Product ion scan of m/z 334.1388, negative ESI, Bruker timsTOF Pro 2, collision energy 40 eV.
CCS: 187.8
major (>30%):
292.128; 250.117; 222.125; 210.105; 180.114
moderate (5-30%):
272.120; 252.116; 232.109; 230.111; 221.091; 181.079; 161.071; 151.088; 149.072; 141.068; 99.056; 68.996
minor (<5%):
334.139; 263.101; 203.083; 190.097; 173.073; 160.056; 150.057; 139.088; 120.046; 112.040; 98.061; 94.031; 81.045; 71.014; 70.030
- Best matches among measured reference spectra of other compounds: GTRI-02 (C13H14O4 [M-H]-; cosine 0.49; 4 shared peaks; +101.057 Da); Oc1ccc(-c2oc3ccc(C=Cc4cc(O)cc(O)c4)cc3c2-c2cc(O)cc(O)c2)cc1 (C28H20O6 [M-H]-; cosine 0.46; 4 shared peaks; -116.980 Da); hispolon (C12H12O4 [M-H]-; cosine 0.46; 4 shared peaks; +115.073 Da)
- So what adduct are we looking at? [M-H]-
- Based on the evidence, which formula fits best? C14H20F3N3O3
- Deduce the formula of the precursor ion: C14H19F3N3O3-
- Product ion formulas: 292.128 C12H17F3N3O2-; 250.117 C10H15F3N3O-; 180.114 C9H14N3O-
- Which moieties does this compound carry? amide, piperidine, trifluoromethyl
- Any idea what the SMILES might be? CC(=O)N1CC(C(=O)NC2CCC(C(F)(F)F)N(C(C)=O)C2)C1
